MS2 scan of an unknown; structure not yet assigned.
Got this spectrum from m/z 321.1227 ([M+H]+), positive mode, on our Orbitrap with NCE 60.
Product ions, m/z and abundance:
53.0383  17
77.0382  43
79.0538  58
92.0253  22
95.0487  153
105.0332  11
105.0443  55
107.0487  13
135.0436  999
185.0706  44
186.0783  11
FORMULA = C19H16N2O3
SMILES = COc1ccccc1C(=O)N1CCn2c1cc1ccccc1c2=O
